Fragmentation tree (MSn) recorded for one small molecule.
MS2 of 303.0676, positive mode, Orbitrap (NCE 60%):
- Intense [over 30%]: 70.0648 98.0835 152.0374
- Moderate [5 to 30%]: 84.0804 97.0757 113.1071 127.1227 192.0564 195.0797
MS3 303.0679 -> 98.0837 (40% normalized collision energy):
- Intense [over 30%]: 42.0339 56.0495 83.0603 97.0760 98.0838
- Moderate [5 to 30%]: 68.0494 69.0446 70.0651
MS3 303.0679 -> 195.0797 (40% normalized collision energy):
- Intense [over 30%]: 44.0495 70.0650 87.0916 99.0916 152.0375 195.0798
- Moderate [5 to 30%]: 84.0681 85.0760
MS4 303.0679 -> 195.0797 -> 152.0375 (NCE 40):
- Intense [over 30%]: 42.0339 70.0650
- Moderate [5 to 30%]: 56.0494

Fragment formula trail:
C8H19N2O6S2+ -(C3H9O6S2)-> C5H10N2+
C8H19N2O6S2+ -(C2H4O3S)-> C6H15N2O3S+ -(C2H5N)-> C4H10NO3S+
1. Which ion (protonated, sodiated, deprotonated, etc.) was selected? [M+H]+
2. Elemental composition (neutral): C8H18N2O6S2
3. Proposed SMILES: O=S(=O)(O)CCN1CCN(CCS(=O)(=O)O)CC1
4. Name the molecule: PIPES
